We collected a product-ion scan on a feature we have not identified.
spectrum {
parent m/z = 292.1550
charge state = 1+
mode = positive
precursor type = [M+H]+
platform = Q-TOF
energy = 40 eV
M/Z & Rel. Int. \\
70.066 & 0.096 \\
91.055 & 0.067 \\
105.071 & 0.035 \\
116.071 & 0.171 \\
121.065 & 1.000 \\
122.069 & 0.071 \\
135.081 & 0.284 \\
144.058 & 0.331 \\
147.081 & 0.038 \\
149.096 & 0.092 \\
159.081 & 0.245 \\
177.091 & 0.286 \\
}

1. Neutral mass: 291.1471
2. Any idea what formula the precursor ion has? C16H22NO4+
3. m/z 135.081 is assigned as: C9H11O+
4. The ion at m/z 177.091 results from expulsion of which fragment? C5H9NO2
5. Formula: C16H21NO4
6. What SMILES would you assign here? COc1ccc(CCCC(=O)N2CCCC2C(=O)O)cc1
7. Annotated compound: (2R)-1-[4-(4-methoxyphenyl)butanoyl]pyrrolidine-2-carboxylic acid
